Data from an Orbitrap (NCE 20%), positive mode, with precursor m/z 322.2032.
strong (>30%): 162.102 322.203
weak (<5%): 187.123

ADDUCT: [M+H]+
FORMULA: C19H23N5
FRAGMENTS: 162.102 C9H12N3+
SMILES: CCc1cnc(N2CC(n3c(C(C)C)nc4ccccc43)C2)nc1
